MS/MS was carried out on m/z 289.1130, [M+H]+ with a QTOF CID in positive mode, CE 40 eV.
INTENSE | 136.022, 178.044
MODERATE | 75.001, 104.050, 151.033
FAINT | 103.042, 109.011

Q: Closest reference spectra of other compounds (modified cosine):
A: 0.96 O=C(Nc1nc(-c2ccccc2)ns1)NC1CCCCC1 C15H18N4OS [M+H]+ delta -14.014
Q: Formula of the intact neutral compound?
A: C14H16N4OS
Q: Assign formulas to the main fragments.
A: 178.044 C8H8N3S+
Q: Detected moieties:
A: urea; benzene ring
Q: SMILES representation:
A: CC(NC(=O)Nc1nc(-c2ccccc2)ns1)C1CC1
